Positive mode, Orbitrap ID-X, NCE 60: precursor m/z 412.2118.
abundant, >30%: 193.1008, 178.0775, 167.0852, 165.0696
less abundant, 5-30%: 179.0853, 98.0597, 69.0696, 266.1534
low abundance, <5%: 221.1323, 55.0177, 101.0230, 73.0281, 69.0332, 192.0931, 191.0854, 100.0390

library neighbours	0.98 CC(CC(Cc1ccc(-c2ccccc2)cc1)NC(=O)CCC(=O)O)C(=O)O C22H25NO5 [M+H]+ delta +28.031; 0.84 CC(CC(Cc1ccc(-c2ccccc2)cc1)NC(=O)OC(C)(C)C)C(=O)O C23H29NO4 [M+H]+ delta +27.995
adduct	[M+H]+
neutral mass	411.2046
formula	C24H29NO5
class	Benzenoids > Benzene and substituted derivatives > Biphenyls and derivatives
smiles	CCOC(=O)C(C)CC(Cc1ccc(-c2ccccc2)cc1)NC(=O)CCC(=O)O
name	Sacubitril
